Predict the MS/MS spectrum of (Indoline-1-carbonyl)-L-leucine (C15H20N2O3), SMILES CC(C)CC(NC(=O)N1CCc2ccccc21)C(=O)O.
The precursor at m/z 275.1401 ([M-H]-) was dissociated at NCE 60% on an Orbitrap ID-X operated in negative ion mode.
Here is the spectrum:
MAJOR (above 30% of base peak)	41.9979 / 82.0654 / 116.0496
MODERATE (5-30%)	66.0342 / 113.0599 / 118.0653
MINOR (below 5%)	80.0498
